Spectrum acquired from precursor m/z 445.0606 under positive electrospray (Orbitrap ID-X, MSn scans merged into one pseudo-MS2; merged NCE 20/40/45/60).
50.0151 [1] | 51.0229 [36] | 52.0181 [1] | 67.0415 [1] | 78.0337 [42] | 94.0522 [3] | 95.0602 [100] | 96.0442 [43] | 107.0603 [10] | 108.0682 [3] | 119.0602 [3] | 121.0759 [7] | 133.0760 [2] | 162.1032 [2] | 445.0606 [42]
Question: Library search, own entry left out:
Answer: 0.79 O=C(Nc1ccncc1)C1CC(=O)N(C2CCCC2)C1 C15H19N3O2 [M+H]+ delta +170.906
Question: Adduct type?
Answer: [M+H]+
Question: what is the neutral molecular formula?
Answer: C17H15F3N4O3S2
Question: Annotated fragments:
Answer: 121.0759 C7H9N2+, 119.0602 C7H7N2+, 107.0603 C6H7N2+, 95.0602 C5H7N2+, 78.0337 C5H4N+, 51.0229 C4H3+
Question: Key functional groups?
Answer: sulfonamide; pyridine; piperazine; thiophene; trifluoromethyl
Question: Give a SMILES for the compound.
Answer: O=S(=O)(c1ccc(-c2cc(C(F)(F)F)on2)s1)N1CCN(c2ccccn2)CC1
Question: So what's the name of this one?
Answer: 1-(PYRIDIN-2-YL)-4-({5-[5-(TRIFLUOROMETHYL)-1,2-OXAZOL-3-YL]THIOPHEN-2-YL}SULFONYL)PIPERAZINE
